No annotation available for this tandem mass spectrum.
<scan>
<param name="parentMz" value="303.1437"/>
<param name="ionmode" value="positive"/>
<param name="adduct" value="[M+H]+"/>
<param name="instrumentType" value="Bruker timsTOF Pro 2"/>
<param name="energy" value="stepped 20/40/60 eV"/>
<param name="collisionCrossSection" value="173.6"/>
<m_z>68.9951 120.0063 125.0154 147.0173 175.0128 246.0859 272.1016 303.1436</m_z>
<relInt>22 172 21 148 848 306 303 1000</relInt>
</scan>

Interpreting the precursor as [M+H]+ gives M = 303.1437 - 1.0073, i.e. 302.1364 Da.
Mass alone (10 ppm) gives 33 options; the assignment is C13H17F3N4O, error +3.2 ppm, RDBE 6.
Explaining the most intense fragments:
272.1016 C12H13F3N3O+, loss of methylamine (CH5N)
246.0859 C10H11F3N3O+, loss of C3H7N
175.0128 C6H2F3N2O+, loss of C7H16N2
147.0173 C5H2F3N2+, loss of C8H16N2O
These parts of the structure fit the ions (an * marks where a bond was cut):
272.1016 *C(C)CN(CC(*)C)C(=O)c1cnc(C(F)(F)F)nc1
175.0128 *C(=O)c1cnc(C(F)(F)F)nc1
147.0173 *c1cnc(C(F)(F)F)nc1
The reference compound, CC1CN(C(=O)c2cnc(C(F)(F)F)nc2)CC(C)N1C, has the formula C13H17F3N4O.
